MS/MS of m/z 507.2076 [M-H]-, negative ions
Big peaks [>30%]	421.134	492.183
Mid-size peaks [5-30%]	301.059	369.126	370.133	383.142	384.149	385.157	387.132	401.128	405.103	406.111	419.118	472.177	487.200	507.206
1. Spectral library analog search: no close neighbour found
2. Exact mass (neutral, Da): 508.2165
3. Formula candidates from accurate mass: C18H36Cl2F2N6O4 (+1.1 ppm), C17H33FN10O3S2 (-2.7 ppm), C24H31ClF2N6O2 (-3.2 ppm); 162 CHNOPSFCl formulas within 5 ppm
4. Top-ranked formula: C24H31ClF2N6O2
5. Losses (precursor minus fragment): CH3 (a methyl radical) to 492.183; FH (hydrogen fluoride) to 487.200
6. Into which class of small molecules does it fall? Organoheterocyclic compounds > Benzimidazoles
7. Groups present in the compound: alcohol; aniline nitrogen; benzene ring; piperidine; imidazole; pyrimidine; aryl chloride
8. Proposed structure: CC1CN(c2ncc(Cl)c(Nc3ccc4c(c3)n(CCC(C)(C)O)c(=O)n4C)n2)CC(C)C1(F)F
9. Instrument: Orbitrap ID-X
10. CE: NCE 60
